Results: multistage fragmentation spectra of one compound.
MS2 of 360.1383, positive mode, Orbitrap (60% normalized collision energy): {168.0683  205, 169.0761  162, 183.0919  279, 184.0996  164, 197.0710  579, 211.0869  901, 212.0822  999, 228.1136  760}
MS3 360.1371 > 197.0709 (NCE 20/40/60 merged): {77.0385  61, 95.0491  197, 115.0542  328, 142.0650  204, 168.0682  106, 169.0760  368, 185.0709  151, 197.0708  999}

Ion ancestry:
C18H22N3O3S+ -(C6H13NO2S)-> C12H9N2O+
Adduct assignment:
[M+H]+
Provide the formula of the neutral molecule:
C18H21N3O3S
Structure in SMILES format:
CN(c1ccccc1)c1ccc(C(=O)NC2CCS(=O)(=O)CC2)cn1
